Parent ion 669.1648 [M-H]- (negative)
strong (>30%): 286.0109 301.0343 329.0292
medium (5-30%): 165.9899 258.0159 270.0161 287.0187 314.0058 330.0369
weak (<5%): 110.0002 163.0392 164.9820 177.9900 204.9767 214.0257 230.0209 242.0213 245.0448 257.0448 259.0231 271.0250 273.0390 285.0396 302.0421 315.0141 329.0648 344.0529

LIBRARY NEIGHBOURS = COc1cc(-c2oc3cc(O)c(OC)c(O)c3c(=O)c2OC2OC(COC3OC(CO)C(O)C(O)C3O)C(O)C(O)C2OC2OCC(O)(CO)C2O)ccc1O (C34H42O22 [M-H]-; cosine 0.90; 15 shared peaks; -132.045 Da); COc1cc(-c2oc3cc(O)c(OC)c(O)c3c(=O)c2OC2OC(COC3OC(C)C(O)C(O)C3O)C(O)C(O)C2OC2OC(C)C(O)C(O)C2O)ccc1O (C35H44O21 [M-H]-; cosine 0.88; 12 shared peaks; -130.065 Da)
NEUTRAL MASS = 670.1745
FORMULA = C29H34O18
PRECURSOR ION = C29H33O18-
GROUPS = phenol, alcohol, methoxy, glycoside, benzene ring
SMILES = COc1cc(-c2oc3c(OC)c(O)cc(O)c3c(=O)c2OC2OC(CO)C(O)C(O)C2OC2OC(CO)C(O)C(O)C2O)ccc1O
NAME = Limocitrin 3-O-sophoroside
REPORTED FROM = Paeonia tenuifolia
INSTRUMENT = Orbitrap ID-X
COLLISION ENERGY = 60% (normalized)
